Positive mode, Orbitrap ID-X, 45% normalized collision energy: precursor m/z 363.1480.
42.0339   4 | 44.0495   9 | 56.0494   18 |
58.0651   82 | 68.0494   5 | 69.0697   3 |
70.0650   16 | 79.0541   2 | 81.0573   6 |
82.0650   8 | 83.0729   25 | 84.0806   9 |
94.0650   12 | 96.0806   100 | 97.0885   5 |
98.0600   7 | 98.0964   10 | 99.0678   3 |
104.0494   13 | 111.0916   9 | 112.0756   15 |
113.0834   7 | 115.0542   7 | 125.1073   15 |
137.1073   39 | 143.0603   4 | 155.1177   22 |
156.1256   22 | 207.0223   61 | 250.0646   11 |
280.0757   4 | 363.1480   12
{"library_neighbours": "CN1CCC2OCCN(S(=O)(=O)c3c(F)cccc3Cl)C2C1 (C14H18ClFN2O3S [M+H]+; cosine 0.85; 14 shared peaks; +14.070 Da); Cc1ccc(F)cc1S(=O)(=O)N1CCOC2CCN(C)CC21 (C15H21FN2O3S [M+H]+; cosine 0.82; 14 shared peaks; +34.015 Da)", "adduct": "[M+H]+", "neutral_mass": "362.1413", "formula": "C17H22N4O3S", "fragments": "207.0223 C9H7N2O2S+; 156.1256 C8H16N2O+; 155.1177 C8H15N2O+; 137.1073 C8H13N2+; 96.0806 C6H10N+; 83.0729 C5H9N+; 58.0651 C3H8N+; 56.0494 C3H6N+", "groups": "tertiary amine, sulfonamide, benzene ring, piperidine, morpholine, pyrazole", "smiles": "CN1CCC2OCCN(S(=O)(=O)c3cnn(-c4ccccc4)c3)C2C1"}
